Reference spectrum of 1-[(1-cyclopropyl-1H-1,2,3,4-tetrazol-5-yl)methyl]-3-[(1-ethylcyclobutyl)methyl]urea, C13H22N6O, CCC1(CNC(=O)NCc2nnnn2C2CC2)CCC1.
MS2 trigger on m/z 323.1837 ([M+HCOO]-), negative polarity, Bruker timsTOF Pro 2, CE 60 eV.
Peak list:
s, >30%: 81.0451	98.0468 [C2H4N5-]
m, 5-30%: 94.0645 [C6H8N-]
w, <5%: 140.1087 [C8H14NO-]
